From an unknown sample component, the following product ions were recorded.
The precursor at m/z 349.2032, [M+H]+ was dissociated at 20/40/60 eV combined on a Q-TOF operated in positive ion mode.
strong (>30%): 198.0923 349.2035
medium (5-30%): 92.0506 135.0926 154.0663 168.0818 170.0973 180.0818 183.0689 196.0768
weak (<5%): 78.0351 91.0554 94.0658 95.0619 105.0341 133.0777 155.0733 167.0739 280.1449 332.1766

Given [M+H]+, one obtains M = 349.2032 - 1.0073 = 348.1959 Da.
Accurate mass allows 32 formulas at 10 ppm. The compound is C21H24N4O (+2.6 ppm, 12 rings plus double bonds).
Going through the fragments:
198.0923 C13H12NO+, loss of C8H13N3
196.0768 C13H10NO+, loss of C8H15N3
170.0973 C12H12N+, loss of C9H13N3O
135.0926 C8H11N2+, loss of C13H14N2O
92.0506 C6H6N+, loss of C15H19N3O
Substructure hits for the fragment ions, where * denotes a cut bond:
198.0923 *Cc1cccc(OCc2ccccn2)c1
196.0768 *Cc1cccc(OCc2ccccn2)c1
135.0926 *CCCC(*)c1cnn(C)c1
92.0506 *Cc1ccccn1
Match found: C21H24N4O / Cn1cc(C2CCCN2Cc2cccc(OCc3ccccn3)c2)cn1
